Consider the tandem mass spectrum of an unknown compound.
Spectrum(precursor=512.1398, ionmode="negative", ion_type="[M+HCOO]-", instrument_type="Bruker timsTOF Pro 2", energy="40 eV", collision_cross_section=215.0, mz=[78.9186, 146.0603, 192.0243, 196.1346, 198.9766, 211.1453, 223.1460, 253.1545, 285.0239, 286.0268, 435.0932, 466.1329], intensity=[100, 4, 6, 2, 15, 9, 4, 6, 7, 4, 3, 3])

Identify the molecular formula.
C21H30BrN3O4
Connectivity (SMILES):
CNC(=O)CN(Cc1cc(OC)ccc1Br)C(=O)CCC1CCN(C(C)=O)CC1
